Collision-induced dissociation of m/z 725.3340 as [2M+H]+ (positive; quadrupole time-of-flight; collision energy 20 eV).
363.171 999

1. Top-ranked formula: C22H22N2O3
2. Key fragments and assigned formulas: 363.171 C22H23N2O3+
3. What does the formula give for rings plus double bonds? 13
